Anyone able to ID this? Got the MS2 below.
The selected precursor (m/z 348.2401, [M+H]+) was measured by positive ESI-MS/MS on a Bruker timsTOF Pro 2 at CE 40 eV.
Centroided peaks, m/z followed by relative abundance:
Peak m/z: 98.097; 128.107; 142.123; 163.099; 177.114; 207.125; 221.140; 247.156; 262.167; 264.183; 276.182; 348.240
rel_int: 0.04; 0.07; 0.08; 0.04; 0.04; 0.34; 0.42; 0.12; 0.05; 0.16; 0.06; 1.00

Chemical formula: C18H29N5O2. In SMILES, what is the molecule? C1COCCC1N1CCN(c2ccnc(N3CCOCC3)n2)C(C)C1.
